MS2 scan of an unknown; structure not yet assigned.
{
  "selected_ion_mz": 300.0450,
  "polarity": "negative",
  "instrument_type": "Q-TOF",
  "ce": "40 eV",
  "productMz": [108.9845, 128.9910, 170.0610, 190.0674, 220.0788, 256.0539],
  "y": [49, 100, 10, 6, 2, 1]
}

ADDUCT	[M-H]-
FORMULA	C13H13ClFNO4
SMILES	O=C(NC1(C(=O)O)CCOCC1)c1ccc(Cl)c(F)c1
